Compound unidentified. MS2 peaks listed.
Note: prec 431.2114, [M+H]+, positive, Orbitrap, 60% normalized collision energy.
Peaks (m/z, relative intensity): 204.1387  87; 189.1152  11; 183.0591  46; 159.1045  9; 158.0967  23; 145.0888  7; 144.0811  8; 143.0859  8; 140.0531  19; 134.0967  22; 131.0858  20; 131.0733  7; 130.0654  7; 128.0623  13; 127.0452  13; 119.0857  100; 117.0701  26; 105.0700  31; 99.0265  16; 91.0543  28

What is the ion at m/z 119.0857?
C9H11+
Empirical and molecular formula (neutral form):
C22H30N4O3S
Q: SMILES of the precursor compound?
Cc1ccc(C(CN2CCOCC2)NC(=O)C(=O)NCCc2sc(C)nc2C)cc1
